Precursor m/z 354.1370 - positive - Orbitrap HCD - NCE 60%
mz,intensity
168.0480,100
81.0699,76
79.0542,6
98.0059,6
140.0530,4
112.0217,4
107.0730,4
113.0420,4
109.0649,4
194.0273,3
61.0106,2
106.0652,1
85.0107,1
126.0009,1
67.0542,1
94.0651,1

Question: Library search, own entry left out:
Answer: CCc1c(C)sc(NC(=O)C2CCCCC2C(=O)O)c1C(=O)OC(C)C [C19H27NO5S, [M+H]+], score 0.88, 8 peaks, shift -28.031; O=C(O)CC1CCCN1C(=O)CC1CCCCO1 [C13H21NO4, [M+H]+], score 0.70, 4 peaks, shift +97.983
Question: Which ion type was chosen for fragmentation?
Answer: [M+H]+
Question: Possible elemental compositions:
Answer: C17H23NO5S (+0.1 ppm), C10H23N7O3S2 (-1.9 ppm), C18H16FN5O2 (+2.6 ppm); 34 CHNOPSFCl formulas within 5 ppm
Question: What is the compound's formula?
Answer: C17H23NO5S
Question: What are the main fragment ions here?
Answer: 168.0480 C8H10NOS+; 140.0530 C7H10NS+; 113.0420 C6H9S+; 112.0217 C5H6NS+; 109.0649 C7H9O+; 107.0730 C7H9N+; 81.0699 C6H9+; 79.0542 C6H7+
Question: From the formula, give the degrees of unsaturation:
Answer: 7
Question: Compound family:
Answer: Thiophene carboxylic acids and derivatives
Question: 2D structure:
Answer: C1CCC(C(=O)Nc2sc(CCC)cc2C(=O)OC)C(C(=O)O)C1
Question: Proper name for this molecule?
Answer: 2-({[3-(methoxycarbonyl)-5-propylthien-2-yl]amino}carbonyl)cyclohexanecarboxylic acid
